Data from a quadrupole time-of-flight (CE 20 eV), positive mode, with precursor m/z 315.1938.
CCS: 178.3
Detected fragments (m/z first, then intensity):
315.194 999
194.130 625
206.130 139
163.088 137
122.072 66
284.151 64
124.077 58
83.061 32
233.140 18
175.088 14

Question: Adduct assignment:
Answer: [M+H]+
Question: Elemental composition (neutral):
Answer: C16H22N6O
Question: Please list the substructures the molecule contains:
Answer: lactam, imidazole, pyrimidine
Question: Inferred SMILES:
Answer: Cc1nccc(NCC2CCC(=O)N(C)C2c2nccn2C)n1
